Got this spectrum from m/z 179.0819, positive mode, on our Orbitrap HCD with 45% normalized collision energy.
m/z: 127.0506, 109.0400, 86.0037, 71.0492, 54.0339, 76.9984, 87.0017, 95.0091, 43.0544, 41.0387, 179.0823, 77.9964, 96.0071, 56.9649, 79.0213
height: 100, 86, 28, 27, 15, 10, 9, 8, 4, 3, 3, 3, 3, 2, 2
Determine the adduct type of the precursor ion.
[M+H-H2O]+
Suggest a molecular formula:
C9H12N2O3
Structure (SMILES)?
C(=O)(O)c1cc(C2CCCO2)n(C)n1
